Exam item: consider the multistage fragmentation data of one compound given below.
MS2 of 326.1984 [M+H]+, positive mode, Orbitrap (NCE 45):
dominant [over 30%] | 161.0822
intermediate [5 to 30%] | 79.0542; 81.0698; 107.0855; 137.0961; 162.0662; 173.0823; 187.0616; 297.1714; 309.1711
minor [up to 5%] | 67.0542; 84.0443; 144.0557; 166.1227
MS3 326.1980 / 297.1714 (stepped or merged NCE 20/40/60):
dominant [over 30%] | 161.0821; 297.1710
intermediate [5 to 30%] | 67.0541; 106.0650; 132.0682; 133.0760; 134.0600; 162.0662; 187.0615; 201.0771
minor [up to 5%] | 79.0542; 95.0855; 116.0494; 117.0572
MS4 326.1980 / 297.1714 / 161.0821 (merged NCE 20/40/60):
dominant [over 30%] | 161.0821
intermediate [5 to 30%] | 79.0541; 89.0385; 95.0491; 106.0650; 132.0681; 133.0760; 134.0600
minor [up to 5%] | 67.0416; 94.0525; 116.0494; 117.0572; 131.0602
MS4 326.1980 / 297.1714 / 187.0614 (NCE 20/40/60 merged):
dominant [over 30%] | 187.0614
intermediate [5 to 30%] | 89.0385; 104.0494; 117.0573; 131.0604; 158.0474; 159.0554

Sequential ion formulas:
C18H24N5O+, minus CH3N gives C17H21N4O+, minus C9H12O gives C8H9N4+
C18H24N5O+, minus CH3N gives C17H21N4O+, minus C8H14 gives C9H7N4O+
Give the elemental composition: C18H23N5O
Structure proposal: O=C(CC1CNC2CCCCC12)Nc1cncc(-c2ccn[nH]2)c1
Compound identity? 2-(octahydro-1H-indol-3-yl)-N-[5-(1H-pyrazol-3-yl)pyridin-3-yl]acetamide
